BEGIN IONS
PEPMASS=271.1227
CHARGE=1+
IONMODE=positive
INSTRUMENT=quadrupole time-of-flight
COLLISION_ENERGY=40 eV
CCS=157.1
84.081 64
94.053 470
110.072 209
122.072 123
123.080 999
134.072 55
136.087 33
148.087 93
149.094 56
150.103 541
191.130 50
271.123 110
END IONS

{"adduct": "[M+H]+", "formula": "C11H18N4O2S", "smiles": "Cc1cc(NCC2CCN(S(C)(=O)=O)C2)ncn1"}
